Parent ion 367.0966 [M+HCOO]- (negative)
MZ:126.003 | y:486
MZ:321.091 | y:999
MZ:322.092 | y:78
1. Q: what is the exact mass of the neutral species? 322.0987
2. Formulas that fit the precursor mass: C15H18N2O4S (-1.0 ppm), C11H21ClF2O6 (-3.3 ppm), C16H19O5P (+4.3 ppm), C19H10N6 (+5.3 ppm), C7H14F4N6O4 (-8.9 ppm); 70 CHNOPSFCl formulas within 10 ppm
3. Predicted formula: C15H18N2O4S
4. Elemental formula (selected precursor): C16H19N2O6S-
5. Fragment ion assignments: 321.091 C15H17N2O4S-; 126.003 C5H4NOS-
6. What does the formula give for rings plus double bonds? 8
7. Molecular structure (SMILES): CCc1ccc(C(COC)NC(=O)c2cc(C(N)=O)cs2)o1
8. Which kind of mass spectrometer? Bruker timsTOF Pro 2
9. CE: 20 eV
10. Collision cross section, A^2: 188.1
